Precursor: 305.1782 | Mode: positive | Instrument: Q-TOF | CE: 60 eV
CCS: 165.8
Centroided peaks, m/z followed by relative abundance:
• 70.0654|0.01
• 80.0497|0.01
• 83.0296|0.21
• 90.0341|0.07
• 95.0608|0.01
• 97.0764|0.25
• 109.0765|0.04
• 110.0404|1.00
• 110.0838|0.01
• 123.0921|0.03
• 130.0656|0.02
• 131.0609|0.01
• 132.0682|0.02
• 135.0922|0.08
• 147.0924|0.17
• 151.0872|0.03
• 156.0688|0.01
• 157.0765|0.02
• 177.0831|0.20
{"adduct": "[M+H]+", "formula": "C16H21FN4O", "smiles": "COC1CC(c2nc(C)c(C)[nH]2)N(Cc2ccncc2F)C1"}
